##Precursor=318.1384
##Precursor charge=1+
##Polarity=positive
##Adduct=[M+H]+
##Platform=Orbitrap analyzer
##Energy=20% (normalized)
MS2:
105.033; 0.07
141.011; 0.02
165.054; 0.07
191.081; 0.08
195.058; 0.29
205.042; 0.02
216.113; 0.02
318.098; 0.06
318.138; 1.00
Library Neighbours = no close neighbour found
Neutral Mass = 317.1310
Formula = C15H19N5OS
Fragments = 195.058 C9H11N2OS+
Smiles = Cc1cnc(N(C)C2CCCN(C(=O)c3cscn3)C2)nc1
